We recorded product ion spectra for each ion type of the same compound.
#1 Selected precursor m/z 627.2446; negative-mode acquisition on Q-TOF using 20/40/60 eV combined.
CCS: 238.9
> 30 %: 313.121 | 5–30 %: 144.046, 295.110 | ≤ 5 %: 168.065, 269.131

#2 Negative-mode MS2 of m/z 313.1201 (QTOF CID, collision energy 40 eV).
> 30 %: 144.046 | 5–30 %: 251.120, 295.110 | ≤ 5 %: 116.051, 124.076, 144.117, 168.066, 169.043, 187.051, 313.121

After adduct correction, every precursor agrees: 314.1259 from 627.2446 as [2M-H]-, 314.1274 from 313.1201 as [M-H]-.
Molecular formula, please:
C17H18N2O4
Product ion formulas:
from the [M-H]- precursor, 295.110 C17H15N2O3-, 251.120 C16H15N2O-, 187.051 C10H7N2O2-, 168.066 C8H10NO3-, 144.046 C9H6NO-
Best-matching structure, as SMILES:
O=C(NC1CCCC(C(=O)O)C1)c1cc2ccccc2c(=O)[nH]1
